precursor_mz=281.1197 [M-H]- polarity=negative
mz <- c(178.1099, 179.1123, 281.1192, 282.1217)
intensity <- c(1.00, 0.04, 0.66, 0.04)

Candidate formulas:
C11H18N6OS (+2.5 ppm), C9H20FN4O3P (+4.5 ppm), C16H20F2S (+5.7 ppm), C15H22O3S (-7.1 ppm), C10H22N2O5S (+7.2 ppm); 24 CHNOPSFCl formulas within 10 ppm
Which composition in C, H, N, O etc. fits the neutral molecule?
C11H18N6OS
What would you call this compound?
3-(methoxymethyl)-N-{[4-methyl-5-(propan-2-yl)-4H-1,2,4-triazol-3-yl]methyl}-1,2,4-thiadiazol-5-amine
Candidate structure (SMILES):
COCc1nsc(NCc2nnc(C(C)C)n2C)n1
MS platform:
Bruker timsTOF Pro 2
Energy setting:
20 eV
CCS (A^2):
170.9
